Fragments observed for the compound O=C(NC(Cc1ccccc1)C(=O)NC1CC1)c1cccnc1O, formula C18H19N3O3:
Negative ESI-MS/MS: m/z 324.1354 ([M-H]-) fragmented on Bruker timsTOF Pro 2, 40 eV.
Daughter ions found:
91.0544, 24 / 93.0224, 234 / 94.0306, 240 / 103.0551, 31 / 116.0516, 26 / 119.0256, 281 / 121.0154, 34 / 132.0330, 335 / 137.0360, 1000 / 138.0438, 28 / 147.0451, 140 / 150.0438, 314 / 163.0497, 25 / 164.0719, 285 / 177.0670, 49 / 233.0782, 29
